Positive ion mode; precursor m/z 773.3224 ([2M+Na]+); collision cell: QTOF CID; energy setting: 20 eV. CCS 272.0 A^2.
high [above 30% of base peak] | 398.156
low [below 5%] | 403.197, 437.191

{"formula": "C18H24F3NO4", "precursor_ion": "C36H48F6N2NaO8+", "rdbe": "6"}
